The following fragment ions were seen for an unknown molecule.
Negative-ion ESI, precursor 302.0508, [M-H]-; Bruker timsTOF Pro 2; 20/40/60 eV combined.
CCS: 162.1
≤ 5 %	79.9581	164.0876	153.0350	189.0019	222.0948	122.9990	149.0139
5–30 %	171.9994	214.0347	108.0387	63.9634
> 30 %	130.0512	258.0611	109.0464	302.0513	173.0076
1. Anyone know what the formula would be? C12H14FNO5S
2. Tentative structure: O=C(O)C1COCCN1S(=O)(=O)Cc1cccc(F)c1
